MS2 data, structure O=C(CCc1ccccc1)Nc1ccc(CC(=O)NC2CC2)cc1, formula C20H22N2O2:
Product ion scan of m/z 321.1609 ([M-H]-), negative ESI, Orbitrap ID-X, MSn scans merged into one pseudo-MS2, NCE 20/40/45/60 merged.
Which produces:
m/e           norm. int.    Annotation
=========================================
321.161       999           C20H21N2O2-
189.103       542           C11H13N2O-
58.029        190           C2H4NO-
237.116       116           C16H15NO-
238.124       115           C16H16NO-
41.998        103           CNO-
106.066       59            C7H8N-
54.035        45            C3H4N-
